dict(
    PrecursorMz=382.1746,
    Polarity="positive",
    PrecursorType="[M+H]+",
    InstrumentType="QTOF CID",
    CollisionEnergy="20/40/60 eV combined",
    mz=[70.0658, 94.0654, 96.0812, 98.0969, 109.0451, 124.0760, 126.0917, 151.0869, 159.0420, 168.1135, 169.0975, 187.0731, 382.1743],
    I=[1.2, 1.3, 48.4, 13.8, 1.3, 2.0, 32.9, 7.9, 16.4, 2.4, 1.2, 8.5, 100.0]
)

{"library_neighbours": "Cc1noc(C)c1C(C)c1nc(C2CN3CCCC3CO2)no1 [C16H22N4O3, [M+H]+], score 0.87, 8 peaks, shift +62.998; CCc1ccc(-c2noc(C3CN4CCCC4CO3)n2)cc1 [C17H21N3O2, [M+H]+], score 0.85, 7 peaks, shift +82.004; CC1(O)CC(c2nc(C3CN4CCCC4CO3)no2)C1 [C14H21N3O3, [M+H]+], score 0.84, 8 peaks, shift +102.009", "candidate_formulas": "C19H22F3N3O2 (+2.4 ppm), C14H23N9O2S (-5.8 ppm), C16H23N5O6 (+6.5 ppm), C14H25F2N5O3S (+7.1 ppm); 80 CHNOPSFCl formulas within 10 ppm", "formula": "C19H22F3N3O2", "fragments": "187.0731 C10H10F3+; 151.0869 C8H11N2O+; 126.0917 C7H12NO+; 98.0969 C6H12N+; 96.0812 C6H10N+", "groups": "tertiary amine; benzene ring; morpholine; pyrrolidine; trifluoromethyl", "smiles": "CC(C)(c1ccc(C(F)(F)F)cc1)c1nc(C2CN3CCCC3CO2)no1"}
